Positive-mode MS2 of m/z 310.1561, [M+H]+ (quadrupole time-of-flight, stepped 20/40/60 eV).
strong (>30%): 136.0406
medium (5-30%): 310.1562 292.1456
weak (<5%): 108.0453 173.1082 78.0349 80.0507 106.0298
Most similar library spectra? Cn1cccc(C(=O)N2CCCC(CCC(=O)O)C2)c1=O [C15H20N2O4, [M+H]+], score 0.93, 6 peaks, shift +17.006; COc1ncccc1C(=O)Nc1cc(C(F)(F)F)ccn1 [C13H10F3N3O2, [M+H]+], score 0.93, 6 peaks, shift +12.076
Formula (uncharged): C18H19N3O2
MS2 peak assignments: 292.1456 C18H18N3O+; 173.1082 C11H13N2+; 136.0406 C7H6NO2+; 108.0453 C6H6NO+; 78.0349 C5H4N+
Best-matching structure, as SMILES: Cn1cccc(C(=O)N2CCN(C3CC3)c3ccccc32)c1=O
Library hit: 3-(4-cyclopropyl-1,2,3,4-tetrahydroquinoxaline-1-carbonyl)-1-methyl-1,2-dihydropyridin-2-one
